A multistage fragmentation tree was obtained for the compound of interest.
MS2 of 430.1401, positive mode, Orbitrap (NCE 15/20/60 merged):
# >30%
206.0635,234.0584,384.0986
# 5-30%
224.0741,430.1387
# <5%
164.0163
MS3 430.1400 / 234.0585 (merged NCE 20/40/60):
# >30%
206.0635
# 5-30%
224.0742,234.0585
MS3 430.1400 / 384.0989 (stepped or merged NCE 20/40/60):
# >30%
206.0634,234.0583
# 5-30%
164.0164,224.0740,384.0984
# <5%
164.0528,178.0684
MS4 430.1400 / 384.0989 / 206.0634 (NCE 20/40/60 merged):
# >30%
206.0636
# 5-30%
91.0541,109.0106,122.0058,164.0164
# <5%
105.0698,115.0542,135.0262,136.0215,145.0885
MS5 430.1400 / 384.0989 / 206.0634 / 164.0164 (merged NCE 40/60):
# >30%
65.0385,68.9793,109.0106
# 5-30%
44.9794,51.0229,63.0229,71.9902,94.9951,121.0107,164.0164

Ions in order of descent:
C19H23F3N3O3S+, minus C7H11F3N2O gives C12H12NO2S+
C19H23F3N3O3S+, minus C2H6O gives C17H17F3N3O2S+, minus C6H5F3N2O gives C11H12NOS+, minus C3H6 gives C8H6NOS+
{"adduct": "[M+H]+", "formula": "C19H22F3N3O3S", "smiles": "CCOC(=O)c1c(NC(=O)Cn2nc(C(F)(F)F)cc2C)sc2c1CCC(C)C2"}
